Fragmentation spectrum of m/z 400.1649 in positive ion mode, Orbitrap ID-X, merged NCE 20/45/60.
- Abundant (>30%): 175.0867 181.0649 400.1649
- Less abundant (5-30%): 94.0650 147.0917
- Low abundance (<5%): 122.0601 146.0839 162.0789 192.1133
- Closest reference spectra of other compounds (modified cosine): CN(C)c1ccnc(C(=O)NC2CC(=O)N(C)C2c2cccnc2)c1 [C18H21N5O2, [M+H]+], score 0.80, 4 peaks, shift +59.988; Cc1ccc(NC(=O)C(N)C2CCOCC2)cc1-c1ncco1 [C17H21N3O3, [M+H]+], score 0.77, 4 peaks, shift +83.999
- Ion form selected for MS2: [M+H]+
- Neutral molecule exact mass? 399.1583
- Candidate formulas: C16H25N5O5S (0.0 ppm), C24H21N3O3 (-1.7 ppm), C17H18FN9O2 (+2.2 ppm), C11H26ClF4N7S (-4.7 ppm); 57 CHNOPSFCl formulas within 5 ppm
- Composition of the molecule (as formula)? C24H21N3O3
- Label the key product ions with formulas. 181.0649 C13H9O+, 175.0867 C10H11N2O+, 147.0917 C9H11N2+, 146.0839 C9H10N2+, 94.0650 C6H8N+
- Notes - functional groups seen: amide; benzene ring; furan; imidazole
- Which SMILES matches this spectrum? Cn1cc(-c2ccco2)nc1CCNC(=O)C1c2ccccc2Oc2ccccc21
